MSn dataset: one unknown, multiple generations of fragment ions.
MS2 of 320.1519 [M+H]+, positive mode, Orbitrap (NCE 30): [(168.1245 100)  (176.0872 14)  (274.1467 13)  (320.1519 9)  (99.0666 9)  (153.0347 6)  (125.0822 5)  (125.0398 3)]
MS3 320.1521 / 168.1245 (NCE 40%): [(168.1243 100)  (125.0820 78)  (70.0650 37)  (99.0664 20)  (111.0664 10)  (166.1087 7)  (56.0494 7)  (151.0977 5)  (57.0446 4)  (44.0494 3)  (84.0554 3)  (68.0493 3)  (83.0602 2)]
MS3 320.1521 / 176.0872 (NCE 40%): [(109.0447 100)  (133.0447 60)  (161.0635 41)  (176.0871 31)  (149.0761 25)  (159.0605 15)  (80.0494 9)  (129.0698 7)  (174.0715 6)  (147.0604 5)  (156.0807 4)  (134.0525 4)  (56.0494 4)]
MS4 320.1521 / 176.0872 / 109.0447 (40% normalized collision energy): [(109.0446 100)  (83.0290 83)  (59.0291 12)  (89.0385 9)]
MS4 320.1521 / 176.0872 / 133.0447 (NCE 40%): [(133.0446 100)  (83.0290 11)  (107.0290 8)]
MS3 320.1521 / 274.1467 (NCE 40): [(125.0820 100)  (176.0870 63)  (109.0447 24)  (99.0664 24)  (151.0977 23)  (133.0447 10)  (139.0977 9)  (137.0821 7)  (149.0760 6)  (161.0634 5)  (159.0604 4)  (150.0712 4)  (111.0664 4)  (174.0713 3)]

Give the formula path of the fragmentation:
C15H19FN5O2+, minus C8H5FO2 gives C7H14N5+
C15H19FN5O2+, minus C4H8N4O2 gives C11H11FN+, minus C4H5N gives C7H6F+
C15H19FN5O2+, minus C4H8N4O2 gives C11H11FN+, minus C2H5N gives C9H6F+
C15H19FN5O2+, minus CH2O2 gives C14H17FN5+
Formula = C15H18FN5O2
Smiles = C(C(=O)O)(c1ccc(F)cc1)N1CCN(c2nncn2C)CC1
